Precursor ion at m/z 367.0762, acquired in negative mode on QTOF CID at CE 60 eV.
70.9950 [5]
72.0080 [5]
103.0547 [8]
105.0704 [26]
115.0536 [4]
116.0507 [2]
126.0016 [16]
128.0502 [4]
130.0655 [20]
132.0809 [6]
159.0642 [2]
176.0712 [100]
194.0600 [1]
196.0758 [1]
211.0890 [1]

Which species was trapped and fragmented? [M-H]-
Formulas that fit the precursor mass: C19H16N2O4S (+1.1 ppm), C13H17N6O3PS (+3.9 ppm), C16H15ClF2N4O2 (-4.6 ppm), C19H19ClF2OS (+5.9 ppm), C11H23ClF2N2O3S2 (+7.6 ppm); 152 CHNOPSFCl formulas within 10 ppm
Assigned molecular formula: C19H16N2O4S
Proposed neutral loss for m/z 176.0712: C9H5NO2S
Predicted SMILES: c12ccccc1CC(C(=O)O)N(C(=O)Cc1csc(-c3ccoc3)n1)C2
